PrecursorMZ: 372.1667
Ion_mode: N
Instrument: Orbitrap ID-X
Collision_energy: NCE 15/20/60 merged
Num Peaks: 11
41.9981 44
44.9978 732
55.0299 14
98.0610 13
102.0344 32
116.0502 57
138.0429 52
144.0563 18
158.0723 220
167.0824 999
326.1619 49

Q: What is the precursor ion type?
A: [M+HCOO]-
Q: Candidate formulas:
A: C16H25NO6 (+0.9 ppm), C10H26FN7S2 (+3.0 ppm), C17H21N5O2 (-3.1 ppm); 14 CHNOPSFCl formulas within 5 ppm
Q: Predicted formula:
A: C17H21N5O2
Q: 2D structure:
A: CNC(=O)C1CCCCN1C(=O)Cn1cnc(-c2ccccc2)n1
